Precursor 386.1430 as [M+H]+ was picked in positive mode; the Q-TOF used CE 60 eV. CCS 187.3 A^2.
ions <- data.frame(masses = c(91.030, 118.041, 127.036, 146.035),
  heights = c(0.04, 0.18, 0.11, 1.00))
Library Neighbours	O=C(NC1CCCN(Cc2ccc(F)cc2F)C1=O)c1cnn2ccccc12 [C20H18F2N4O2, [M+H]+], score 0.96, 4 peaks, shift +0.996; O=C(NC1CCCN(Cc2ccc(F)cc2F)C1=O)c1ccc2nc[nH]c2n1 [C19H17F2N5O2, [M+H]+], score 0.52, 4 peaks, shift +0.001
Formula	C19H17F2N5O2
Precursor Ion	C19H18F2N5O2+
Fragments	146.035 C7H4N3O+, 127.036 C7H5F2+
Smiles	O=C(NC1CCCN(Cc2ccc(F)cc2F)C1=O)c1cnn2cccnc12
